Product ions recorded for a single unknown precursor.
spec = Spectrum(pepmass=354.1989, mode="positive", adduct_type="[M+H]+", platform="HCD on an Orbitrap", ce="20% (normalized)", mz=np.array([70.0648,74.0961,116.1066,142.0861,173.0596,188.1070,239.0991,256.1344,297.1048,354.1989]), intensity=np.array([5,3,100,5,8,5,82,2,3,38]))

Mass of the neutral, [M+H]+ basis: 354.1989 - 1.0073 = 353.1916 Da
Accurate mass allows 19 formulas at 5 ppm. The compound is C18H25F2N3O2 (+0.4 ppm, 7 rings plus double bonds).
Here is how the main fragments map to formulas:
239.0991 C12H13F2N2O+, loss of C6H13NO
142.0861 C7H12NO2+, loss of C11H14F2N2
116.1066 C6H14NO+, loss of C12H12F2N2O
74.0961 C4H12N+, loss of C14H14F2N2O2
70.0648 C4H8N+, loss of C14H18F2N2O2; pyrrolinium (proline/pyrrolidine immonium)
Rough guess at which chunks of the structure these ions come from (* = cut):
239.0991 *C(=O)NC1CCN(C)C1c1ccc(F)c(F)c1
142.0861 *C(=O)N1CCC(COC)C1
116.1066 *N1CCC(COC)C1
70.0648 *C1CCN(*)C1
Identified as COCC1CCN(C(=O)NC2CCN(C)C2c2ccc(F)c(F)c2)C1 (molecular formula C18H25F2N3O2).
